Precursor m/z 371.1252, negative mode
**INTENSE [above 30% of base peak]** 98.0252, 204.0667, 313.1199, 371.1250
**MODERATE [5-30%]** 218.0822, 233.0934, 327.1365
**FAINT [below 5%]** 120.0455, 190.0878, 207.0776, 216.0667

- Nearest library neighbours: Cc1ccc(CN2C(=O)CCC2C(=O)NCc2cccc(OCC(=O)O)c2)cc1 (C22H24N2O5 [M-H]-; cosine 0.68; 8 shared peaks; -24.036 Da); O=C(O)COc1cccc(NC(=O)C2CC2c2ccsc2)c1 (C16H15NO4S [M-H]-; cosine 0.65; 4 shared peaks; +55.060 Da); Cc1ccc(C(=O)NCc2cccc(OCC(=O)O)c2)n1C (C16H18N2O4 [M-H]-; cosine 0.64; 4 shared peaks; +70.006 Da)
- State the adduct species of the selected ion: [M-H]-
- Neutral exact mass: 372.1321
- Determine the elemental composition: C19H20N2O6
- Structure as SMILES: O=C(O)COc1cccc(CNC(=O)C2CC(=O)N(Cc3ccco3)C2)c1
- Instrument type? Bruker timsTOF Pro 2
- Energy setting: 20/40/60 eV combined
- Collision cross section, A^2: 185.3
